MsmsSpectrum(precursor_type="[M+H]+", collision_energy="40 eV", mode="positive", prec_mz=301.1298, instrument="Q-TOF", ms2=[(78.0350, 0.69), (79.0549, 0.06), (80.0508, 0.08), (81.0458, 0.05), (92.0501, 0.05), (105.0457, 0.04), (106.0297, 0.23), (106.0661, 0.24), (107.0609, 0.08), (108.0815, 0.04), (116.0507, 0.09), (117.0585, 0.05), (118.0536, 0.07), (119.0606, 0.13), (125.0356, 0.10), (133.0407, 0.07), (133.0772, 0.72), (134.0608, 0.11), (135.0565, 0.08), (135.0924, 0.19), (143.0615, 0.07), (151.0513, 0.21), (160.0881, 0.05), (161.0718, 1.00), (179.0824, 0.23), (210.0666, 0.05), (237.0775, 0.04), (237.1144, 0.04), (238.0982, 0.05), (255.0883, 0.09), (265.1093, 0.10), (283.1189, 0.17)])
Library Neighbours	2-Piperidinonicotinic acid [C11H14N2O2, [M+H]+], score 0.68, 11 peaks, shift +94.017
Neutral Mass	300.1222
Formula	C15H16N4O3
Fragments	179.0824 C9H11N2O2+; 161.0718 C9H9N2O+; 133.0772 C8H9N2+; 106.0661 C7H8N+; 78.0350 C5H4N+
Groups	carboxylic acid; amide; pyridine; piperidine; pyrazole
Smiles	O=C(O)c1cn[nH]c1C1CCCCN1C(=O)c1ccccn1
